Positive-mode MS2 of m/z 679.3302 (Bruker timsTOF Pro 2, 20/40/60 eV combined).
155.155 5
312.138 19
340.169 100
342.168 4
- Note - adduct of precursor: [2M+H]+
- Which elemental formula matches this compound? C16H25N3O3S
- Fragment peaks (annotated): 340.169 C16H26N3O3S+, 155.155 C9H19N2+
- Which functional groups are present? tertiary amine, sulfonamide, pyridine, piperidine
- SMILES: N1(C)CCC2C(CCCN2S(=O)(=O)c2cnccc2OCC)C1
